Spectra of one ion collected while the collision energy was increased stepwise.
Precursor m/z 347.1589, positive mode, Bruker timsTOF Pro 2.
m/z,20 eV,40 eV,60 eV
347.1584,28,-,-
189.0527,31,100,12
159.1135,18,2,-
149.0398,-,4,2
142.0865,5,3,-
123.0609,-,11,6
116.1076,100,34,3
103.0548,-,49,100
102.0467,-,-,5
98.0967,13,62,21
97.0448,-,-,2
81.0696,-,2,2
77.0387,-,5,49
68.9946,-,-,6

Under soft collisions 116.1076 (C6H14NO+) leads; under hard collisions 103.0548 (C8H7+) leads.
1. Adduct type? [M+H]+
2. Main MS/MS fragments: 189.0527 C9H8F3O+, 159.1135 C7H15N2O2+, 116.1076 C6H14NO+, 103.0548 C8H7+, 98.0967 C6H12N+, 77.0387 C6H5+
3. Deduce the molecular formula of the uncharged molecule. C16H21F3N2O3
4. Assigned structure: CC1CN(C(=O)NC(C)c2ccc(OC(F)(F)F)cc2)CC(C)O1
